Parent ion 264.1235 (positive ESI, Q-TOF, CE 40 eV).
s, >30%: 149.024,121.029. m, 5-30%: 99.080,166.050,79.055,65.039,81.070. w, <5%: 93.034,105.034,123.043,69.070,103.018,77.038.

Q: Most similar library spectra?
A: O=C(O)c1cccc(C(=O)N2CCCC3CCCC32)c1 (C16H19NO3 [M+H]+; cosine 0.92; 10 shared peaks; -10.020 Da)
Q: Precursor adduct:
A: [M+H]+
Q: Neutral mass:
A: 263.1158
Q: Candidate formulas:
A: C14H17NO4 (+1.8 ppm), C9H17F4NO3 (+6.7 ppm), C15H18FNS (+6.9 ppm), C7H14FN7O3 (+7.6 ppm); 14 CHNOPSFCl formulas within 10 ppm
Q: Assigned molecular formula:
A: C14H17NO4
Q: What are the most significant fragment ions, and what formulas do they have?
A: 149.024 C8H5O3+, 121.029 C7H5O2+, 99.080 C6H11O+
Q: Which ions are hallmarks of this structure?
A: 105.034 = benzoyl
Q: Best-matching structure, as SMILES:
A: CC1(CNC(=O)c2cccc(C(=O)O)c2)CCCO1
Q: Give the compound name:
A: 3-{[(2-methyloxolan-2-yl)methyl]carbamoyl}benzoic acid
